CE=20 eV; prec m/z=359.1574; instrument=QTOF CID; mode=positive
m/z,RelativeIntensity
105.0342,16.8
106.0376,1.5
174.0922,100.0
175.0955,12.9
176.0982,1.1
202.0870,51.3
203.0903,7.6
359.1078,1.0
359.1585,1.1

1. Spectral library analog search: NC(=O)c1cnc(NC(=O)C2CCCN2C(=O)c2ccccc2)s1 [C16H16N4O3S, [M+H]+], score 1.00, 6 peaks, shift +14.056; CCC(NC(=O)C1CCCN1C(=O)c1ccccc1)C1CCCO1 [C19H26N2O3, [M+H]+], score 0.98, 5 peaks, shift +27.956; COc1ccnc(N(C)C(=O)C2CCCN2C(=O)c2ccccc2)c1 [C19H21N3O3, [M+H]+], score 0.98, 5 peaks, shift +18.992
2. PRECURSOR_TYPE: [M+H]+
3. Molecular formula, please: C20H20F2N2O2
4. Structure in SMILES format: C1CC(C(=O)NCCc2c(F)cccc2F)N(C(=O)c2ccccc2)C1
